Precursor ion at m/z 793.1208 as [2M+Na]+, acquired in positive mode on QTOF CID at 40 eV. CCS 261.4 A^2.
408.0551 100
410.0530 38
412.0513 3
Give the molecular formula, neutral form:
C19H16ClN3O2S
IHD?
13
